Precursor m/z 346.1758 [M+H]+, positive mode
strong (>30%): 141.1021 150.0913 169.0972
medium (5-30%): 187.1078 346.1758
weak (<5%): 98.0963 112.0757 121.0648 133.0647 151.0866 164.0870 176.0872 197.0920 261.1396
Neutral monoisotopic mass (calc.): 345.1689
Candidate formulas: C10H27N5O6S (+0.9 ppm), C18H23N3O4 (-1.0 ppm), C13H26F3N3O2S (-3.6 ppm); 24 CHNOPSFCl formulas within 5 ppm
Formula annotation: C18H23N3O4
Any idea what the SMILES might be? CCC1(CC)NC(=O)N(CC(=O)N2CCc3ccc(O)cc3C2)C1=O
Instrument: Orbitrap ID-X
Energy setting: NCE 30
